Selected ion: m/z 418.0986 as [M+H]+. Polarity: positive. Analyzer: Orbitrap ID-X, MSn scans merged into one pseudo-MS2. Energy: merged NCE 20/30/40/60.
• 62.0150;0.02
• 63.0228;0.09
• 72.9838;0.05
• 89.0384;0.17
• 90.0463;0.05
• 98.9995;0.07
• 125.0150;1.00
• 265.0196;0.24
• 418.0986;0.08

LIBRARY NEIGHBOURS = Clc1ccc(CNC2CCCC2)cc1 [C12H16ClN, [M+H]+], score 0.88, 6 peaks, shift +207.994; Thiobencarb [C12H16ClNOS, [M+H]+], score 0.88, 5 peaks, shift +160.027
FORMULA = C20H20ClN3O3S
DIAGNOSTIC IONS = 125.0150 = chlorobenzyl
GROUPS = amide, methoxy, thioether, benzene ring, imidazole, aryl chloride
SMILES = COc1ccc(NC(=O)CSc2nccn2Cc2ccc(Cl)cc2)c(OC)c1
